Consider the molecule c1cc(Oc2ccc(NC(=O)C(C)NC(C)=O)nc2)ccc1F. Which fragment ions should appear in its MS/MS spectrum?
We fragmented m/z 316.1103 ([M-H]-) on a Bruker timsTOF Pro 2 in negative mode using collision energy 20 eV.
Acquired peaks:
112.040:5[C5H6NO2-] 203.062:100[C11H8FN2O-] 257.074:7[C14H10FN2O2-] 274.099:35[C14H13FN3O2-] 316.109:25[C16H15FN3O3-]
